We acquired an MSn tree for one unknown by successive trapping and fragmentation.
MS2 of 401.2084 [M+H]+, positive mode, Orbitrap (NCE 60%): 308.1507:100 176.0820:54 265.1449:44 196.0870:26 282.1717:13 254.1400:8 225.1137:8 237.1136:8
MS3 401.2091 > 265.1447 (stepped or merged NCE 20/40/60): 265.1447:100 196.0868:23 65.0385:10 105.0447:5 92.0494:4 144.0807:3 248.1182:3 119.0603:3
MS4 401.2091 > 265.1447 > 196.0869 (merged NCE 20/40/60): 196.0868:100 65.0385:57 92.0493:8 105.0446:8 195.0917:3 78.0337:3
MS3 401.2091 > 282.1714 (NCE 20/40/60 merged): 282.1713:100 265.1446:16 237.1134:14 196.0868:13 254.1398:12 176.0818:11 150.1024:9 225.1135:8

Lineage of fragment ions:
C23H25N6O+ -(C7H8N2O)-> C16H17N4+ -(C4H7N)-> C12H10N3+
C23H25N6O+ -(C7H5NO)-> C16H20N5+
Question: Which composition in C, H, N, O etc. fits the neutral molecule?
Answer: C23H24N6O
Question: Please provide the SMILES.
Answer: O=C(Nc1ccccc1)N1CCC(Nc2nc(-c3cccnc3)nc3c2CCC3)C1
